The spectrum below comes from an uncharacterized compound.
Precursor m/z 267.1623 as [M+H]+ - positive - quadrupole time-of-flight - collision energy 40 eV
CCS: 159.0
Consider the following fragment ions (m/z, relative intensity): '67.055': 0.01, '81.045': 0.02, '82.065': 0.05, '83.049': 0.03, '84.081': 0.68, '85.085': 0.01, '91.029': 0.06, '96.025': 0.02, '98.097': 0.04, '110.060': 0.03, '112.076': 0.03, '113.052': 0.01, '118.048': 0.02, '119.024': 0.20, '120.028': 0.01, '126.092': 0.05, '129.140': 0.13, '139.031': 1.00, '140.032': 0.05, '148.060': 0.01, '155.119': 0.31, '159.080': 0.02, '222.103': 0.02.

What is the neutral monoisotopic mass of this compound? 266.1543
Formula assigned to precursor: C13H20FN4O+
Top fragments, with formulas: 155.119 C8H15N2O+, 139.031 C6H4FN2O+, 129.140 C7H17N2+, 126.092 C7H12NO+, 119.024 C6H3N2O+, 91.029 C5H3N2+, 84.081 C5H10N+, 82.065 C5H8N+
Which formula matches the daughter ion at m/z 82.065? C5H8N+
Name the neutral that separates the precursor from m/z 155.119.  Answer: C5H5FN2
So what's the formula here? C13H19FN4O
What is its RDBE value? 6
Predicted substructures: tertiary amine, urea, pyridine, pyrrolidine, aryl fluoride
2D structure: CN(C)CC1CCN(C(=O)Nc2ccncc2F)C1
Identity: 3-[(dimethylamino)methyl]-N-(3-fluoropyridin-4-yl)pyrrolidine-1-carboxamide
